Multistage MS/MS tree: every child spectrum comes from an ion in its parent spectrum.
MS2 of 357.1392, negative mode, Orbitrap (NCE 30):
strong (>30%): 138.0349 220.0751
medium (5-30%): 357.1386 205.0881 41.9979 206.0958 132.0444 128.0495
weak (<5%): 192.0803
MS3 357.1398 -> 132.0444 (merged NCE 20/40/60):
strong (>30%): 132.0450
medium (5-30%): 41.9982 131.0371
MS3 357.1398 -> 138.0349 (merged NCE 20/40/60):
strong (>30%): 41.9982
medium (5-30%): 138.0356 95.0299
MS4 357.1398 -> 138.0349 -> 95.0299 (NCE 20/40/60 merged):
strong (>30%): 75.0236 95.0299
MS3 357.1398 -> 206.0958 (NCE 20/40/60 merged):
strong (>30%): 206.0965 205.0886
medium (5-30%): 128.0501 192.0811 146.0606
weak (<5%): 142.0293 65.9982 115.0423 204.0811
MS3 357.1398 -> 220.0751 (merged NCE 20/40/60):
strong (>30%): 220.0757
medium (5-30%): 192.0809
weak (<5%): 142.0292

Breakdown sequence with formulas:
C23H18FN2O- -(C13H14FNO)-> C10H4N-
C23H18FN2O- -(C8H8FN)-> C15H10NO-
Q: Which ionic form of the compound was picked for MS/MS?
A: [M-H]-
Q: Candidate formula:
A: C23H19FN2O
Q: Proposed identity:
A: 4-fluoro-N-[2-(1H-indol-3-yl)-2-phenylethyl]benzamide
Q: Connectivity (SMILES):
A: O=C(NCC(c1ccccc1)c1c[nH]c2ccccc12)c1ccc(F)cc1
